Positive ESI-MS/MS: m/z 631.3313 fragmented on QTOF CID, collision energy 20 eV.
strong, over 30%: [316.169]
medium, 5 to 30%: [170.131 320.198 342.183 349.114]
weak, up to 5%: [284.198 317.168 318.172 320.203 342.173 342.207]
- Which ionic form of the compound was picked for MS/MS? [2M+H]+
- Assigned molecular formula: C14H25N3O3S
- Which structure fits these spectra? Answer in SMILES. CC(CS(=O)(=O)N1CCCC(N2CCNC2=O)C1)C1CC1
